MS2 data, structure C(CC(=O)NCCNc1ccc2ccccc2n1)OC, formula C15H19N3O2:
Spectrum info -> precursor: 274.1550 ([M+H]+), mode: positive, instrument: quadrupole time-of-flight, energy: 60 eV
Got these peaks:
128.0501/100 <C9H6N+>; 98.0604/28 <C5H8NO+>; 101.0390/15; 171.0924/14 <C11H11N2+>; 145.0773/11 <C9H9N2+>;
144.0815/7; 77.0386/5 <C6H5+>; 169.0765/2 <C11H9N2+>; 143.0733/2; 130.0654/2 <C9H8N+>
